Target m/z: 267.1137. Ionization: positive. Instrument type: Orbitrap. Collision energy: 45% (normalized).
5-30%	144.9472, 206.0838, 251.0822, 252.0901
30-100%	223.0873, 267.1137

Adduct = [M+H]+
Neutral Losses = CH3 (a methyl radical) to 252.0901
Formula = C16H14N2O2
Smiles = COc1cc2ncc(-c3ccccc3)nc2cc1OC
